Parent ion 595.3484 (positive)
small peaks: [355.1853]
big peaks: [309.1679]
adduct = [2M+Na]+
neutral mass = 286.1794
formula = C16H22N4O
precursor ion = C32H44N8NaO2+
fragments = 309.1679 C16H22N4NaO+
instrument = Bruker timsTOF Pro 2
collision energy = 20/40/60 eV combined
ccs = 232.2
